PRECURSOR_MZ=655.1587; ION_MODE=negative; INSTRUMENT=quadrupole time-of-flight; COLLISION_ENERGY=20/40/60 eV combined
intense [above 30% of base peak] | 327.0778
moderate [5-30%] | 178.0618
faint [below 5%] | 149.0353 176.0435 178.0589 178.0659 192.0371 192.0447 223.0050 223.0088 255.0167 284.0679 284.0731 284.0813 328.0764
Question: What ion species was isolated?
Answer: [2M-H]-
Question: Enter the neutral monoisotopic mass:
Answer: 328.0841
Question: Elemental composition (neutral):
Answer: C12H16N4O5S
Question: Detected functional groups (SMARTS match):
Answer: alcohol, sulfonamide, pyridine, pyrimidine
Question: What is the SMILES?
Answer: C(O)C(CC)NS(=O)(=O)c1cnc2c(c1)c(=O)[nH]c(=O)n2C
